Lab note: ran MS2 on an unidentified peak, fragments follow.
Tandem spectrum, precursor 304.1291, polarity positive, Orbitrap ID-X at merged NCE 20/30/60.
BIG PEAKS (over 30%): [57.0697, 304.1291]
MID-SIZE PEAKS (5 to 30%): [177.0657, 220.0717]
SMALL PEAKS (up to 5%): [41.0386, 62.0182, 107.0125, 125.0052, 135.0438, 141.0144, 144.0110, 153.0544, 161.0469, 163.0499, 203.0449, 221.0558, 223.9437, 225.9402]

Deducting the [M+H]+ adduct from the precursor gives 304.1291 - 1.0073 = 303.1218 Da.
Within 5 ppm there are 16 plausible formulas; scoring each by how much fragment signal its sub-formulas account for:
C15H17N3O4 -0.3 ppm, 97%
C13H19F2N3OS +0.4 ppm, 86%
C7H19ClFN7O3 -1.2 ppm, 86%
C10H18ClN7O2 +2.6 ppm, 85%
C9H18N7O3P +3.1 ppm, 96%
Highest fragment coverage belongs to C15H17N3O4, which deviates by -0.3 ppm and has RDBE 9.
Fragments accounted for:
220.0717 C10H10N3O3+, loss of C5H8O
177.0657 C9H9N2O2+, loss of C6H9NO2
57.0697 C4H9+, loss of C11H9N3O4; butyl cation
Formula C15H17N3O4 - structure c1cc(-c2nnc(NC(=O)C(C)(C)C)o2)cc2c1OCCO2.
